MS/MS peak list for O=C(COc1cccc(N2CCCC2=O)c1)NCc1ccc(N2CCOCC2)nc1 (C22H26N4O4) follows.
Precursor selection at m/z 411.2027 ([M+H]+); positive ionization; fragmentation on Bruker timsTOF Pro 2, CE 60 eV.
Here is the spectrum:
strong (>30%): 177.102 [C10H13N2O+]
medium (5-30%): 85.053 106.066 [C7H8N+] 132.069 [C8H8N2+]
weak (<5%): 92.050 [C6H6N+] 93.057 [C6H7N+] 105.058 [C7H7N+] 119.066 121.077 [C7H9N2+] 122.060 [C7H8NO+] 134.071 [C7H8N3+] 146.083 147.092 [C9H11N2+] 148.087 [C8H10N3+] 176.095 [C10H12N2O+] 192.113 [C10H14N3O+]
CCS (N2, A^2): 194.8
